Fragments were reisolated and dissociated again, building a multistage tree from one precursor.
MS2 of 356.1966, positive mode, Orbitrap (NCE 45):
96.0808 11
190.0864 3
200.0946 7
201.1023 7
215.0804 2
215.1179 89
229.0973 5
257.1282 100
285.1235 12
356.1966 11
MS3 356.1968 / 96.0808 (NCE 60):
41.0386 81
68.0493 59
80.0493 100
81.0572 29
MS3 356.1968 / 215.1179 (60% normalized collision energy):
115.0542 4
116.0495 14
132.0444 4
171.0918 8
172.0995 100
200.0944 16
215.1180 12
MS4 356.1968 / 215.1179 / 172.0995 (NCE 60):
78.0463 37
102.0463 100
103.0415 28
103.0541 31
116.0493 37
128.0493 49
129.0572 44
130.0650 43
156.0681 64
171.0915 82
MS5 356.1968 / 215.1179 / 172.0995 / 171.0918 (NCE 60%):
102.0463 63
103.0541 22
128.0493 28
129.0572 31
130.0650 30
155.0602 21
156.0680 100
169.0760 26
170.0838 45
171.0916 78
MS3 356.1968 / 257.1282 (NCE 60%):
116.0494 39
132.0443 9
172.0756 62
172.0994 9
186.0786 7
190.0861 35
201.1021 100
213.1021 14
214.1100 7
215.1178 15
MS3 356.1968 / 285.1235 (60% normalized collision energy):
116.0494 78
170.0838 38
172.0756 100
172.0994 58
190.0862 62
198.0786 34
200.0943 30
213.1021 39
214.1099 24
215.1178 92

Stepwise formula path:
C20H26N3O3+, minus C14H16N2O3 gives C6H10N+
C20H26N3O3+, minus C7H11NO2 gives C13H15N2O+, minus C2H3O gives C11H12N2+, minus H gives C11H11N2+
C20H26N3O3+, minus C5H9NO gives C15H17N2O2+
C20H26N3O3+, minus C4H9N gives C16H17N2O3+
Question: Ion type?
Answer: [M+H]+
Question: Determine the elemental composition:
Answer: C20H25N3O3
Question: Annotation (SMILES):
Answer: N1(c2cc(C)c3ccc(OC)cc3n2)CCOC(C(=O)N2CCCC2)C1
